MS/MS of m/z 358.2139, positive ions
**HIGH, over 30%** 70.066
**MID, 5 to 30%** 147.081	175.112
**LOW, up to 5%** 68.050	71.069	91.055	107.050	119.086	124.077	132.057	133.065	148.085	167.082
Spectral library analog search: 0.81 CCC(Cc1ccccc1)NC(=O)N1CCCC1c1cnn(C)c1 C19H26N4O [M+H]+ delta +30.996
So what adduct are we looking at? [M+H]+
Which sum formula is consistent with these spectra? C20H27N3O3
Give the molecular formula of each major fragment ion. 175.112 C12H15O+, 147.081 C10H11O+, 107.050 C7H7O+, 70.066 C4H8N+
Substructure-indicative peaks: 91.055 = benzyl/tropylium; 70.066 = pyrrolinium (proline/pyrrolidine immonium)
Report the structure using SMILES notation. CCOc1ccc(C2CCCN2C(=O)NCc2cc(C(C)C)no2)cc1
Instrument: Bruker timsTOF Pro 2
CE: 40 eV
